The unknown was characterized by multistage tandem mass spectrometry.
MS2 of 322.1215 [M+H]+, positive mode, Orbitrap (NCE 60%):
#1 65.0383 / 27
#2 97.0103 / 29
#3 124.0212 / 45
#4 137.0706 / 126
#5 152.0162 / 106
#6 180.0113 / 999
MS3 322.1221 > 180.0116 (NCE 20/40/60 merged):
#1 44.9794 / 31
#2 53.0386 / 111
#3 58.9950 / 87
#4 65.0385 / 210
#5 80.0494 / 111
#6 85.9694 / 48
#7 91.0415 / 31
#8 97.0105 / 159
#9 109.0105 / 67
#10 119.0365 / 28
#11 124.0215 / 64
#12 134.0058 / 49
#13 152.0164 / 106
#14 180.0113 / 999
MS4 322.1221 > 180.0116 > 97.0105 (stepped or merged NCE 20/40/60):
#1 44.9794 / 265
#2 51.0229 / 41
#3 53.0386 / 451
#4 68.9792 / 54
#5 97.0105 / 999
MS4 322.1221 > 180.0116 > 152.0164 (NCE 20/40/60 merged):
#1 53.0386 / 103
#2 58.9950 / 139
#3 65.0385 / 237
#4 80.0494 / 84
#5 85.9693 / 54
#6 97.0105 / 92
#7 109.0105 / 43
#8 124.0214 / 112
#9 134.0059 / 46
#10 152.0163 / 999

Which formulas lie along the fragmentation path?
C15H20N3O3S+ -(C7H14N2O)-> C8H6NO2S+ -(CO)-> C7H6NOS+
Formula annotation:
C15H19N3O3S
Proposed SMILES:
COC(=O)c1c(NC(=O)c2c(C)nn(C)c2C)sc(C)c1C
